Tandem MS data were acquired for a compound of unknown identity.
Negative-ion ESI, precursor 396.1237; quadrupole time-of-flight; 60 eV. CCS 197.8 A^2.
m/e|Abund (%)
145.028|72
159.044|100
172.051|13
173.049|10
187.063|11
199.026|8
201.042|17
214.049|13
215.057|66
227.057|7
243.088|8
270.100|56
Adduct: [M-H]-
Formula: C20H20ClN5O2
Smiles: O=C(c1cc2c(=O)[nH]cnc2cn1)N1CCCN(Cc2ccc(Cl)cc2)CC1
